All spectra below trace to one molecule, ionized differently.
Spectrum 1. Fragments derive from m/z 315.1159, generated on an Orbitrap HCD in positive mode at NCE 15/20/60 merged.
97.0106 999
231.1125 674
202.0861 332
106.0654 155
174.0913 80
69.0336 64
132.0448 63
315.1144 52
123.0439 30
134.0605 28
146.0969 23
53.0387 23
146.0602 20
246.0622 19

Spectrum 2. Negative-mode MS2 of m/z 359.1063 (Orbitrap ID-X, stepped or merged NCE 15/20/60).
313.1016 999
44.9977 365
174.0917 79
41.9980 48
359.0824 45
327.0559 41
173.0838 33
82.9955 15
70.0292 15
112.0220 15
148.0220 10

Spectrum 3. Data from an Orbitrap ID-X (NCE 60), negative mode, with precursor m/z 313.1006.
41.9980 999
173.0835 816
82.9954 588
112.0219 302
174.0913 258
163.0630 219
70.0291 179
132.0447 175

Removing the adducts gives 314.1086 from 315.1159 as [M+H]+; 314.1081 from 359.1063 as [M+HCOO]-; 314.1079 from 313.1006 as [M-H]-.
FORMULA	C17H18N2O2S
FRAGMENTS	from the [M+H]+ precursor, 231.1125 C13H15N2O2+, 202.0861 C12H12NO2+, 174.0913 C11H12NO+, 106.0654 C7H8N+, 97.0106 C5H5S+
SMILES	O=C(Cc1ccc(NC(=O)C2CC2)cc1)NCc1cccs1
